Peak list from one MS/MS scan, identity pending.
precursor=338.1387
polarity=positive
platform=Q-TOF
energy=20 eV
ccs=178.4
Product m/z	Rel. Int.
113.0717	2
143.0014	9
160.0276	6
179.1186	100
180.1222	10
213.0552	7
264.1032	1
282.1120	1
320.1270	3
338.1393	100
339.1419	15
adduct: [M+H]+
neutral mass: 337.1306
precursor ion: C15H21ClN5O2+
fragments: 320.1270 C15H19ClN5O+; 179.1186 C10H15N2O+; 160.0276 C5H7ClN3O+; 143.0014 C5H4ClN2O+
neutral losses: H2O (water) to 320.1270
formula: C15H20ClN5O2
rdbe: 8
groups: amide; pyrazole; aryl chloride
smiles: CCc1nnc(CC2CCC(NC(=O)c3nn(C)cc3Cl)C2)o1
